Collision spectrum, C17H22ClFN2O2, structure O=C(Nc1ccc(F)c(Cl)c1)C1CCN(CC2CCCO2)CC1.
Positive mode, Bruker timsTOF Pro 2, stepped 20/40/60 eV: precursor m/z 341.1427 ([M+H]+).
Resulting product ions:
strong (>30%): 196.1335 [C11H18NO2+] 341.1433 [C17H23ClFN2O2+]
medium (5-30%): 85.0653 [C5H9O+] 112.0762 [C6H10NO+] 144.0016 [C6H4ClFN+] 168.1387 [C10H18NO+]
weak (<5%): 84.0814 [C5H10N+] 94.0656 [C6H8N+] 96.0813 [C6H10N+] 108.0813 [C7H10N+] 166.1230 [C10H16NO+] 269.0857 [C13H15ClFN2O+]
Collision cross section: 182.9
